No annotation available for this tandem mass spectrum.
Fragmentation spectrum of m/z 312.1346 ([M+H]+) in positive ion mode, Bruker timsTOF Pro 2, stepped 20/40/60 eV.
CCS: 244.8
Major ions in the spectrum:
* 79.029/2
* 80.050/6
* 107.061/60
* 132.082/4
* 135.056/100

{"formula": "C17H17N3O3", "smiles": "O=C(O)C1c2ccccc2CCN1C(=O)CCc1ccncn1"}
